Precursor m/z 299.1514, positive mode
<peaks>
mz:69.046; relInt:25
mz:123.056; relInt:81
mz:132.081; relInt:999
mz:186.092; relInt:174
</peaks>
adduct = [M+H]+
neutral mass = 298.1430
formula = C16H18N4O2
precursor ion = C16H19N4O2+
smiles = NC(=O)C1c2ccccc2CCN1C(=O)CCn1cccn1
name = 2-[3-(1H-pyrazol-1-yl)propanoyl]-1,2,3,4-tetrahydroisoquinoline-1-carboxamide
instrument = Bruker timsTOF Pro 2
collision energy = 40 eV
